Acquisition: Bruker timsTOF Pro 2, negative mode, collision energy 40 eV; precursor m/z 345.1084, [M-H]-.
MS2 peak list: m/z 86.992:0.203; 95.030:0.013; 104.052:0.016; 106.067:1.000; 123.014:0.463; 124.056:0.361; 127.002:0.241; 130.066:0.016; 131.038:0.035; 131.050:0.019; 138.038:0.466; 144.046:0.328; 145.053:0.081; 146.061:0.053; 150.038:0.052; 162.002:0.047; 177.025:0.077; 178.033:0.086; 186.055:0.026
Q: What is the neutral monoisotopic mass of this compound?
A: 346.1151
Q: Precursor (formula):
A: C18H18FN2O2S-
Q: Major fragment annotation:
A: 144.046 C9H6NO-; 138.038 C7H8NS-; 124.056 C7H7FN-; 106.067 C7H8N-; 86.992 C3H3OS-
Q: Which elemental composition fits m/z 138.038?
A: C7H8NS-
Q: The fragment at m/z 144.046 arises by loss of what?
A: C9H12FNOS
Q: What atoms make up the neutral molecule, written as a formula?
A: C18H19FN2O2S
Q: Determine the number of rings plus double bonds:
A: 10
Q: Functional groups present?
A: amide; thioether; benzene ring; aryl fluoride
Q: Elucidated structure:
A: Cc1ccc(NC(=O)CSCC(=O)N(C)c2ccccc2F)cc1
